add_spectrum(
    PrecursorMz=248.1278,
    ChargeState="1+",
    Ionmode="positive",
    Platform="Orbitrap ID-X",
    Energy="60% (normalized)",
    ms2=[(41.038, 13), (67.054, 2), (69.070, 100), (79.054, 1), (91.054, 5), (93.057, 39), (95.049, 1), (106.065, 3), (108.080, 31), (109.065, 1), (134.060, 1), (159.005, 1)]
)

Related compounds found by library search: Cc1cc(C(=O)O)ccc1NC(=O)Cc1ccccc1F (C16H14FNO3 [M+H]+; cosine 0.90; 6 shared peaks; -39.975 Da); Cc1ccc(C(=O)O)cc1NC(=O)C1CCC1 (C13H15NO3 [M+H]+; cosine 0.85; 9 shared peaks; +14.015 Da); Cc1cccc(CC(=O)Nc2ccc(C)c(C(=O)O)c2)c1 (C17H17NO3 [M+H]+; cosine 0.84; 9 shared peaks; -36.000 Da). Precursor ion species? [M+H]+. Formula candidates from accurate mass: C12H19F2NS (-0.4 ppm), C14H17NO3 (-1.3 ppm), C9H18ClN5O (+2.2 ppm), C7H17N7OS (-4.1 ppm), C7H14FN7O2 (+4.9 ppm); 7 CHNOPSFCl formulas within 5 ppm. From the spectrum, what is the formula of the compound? C14H17NO3. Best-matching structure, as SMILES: Cc1cc(NC(=O)C2CCCC2)ccc1C(=O)O.
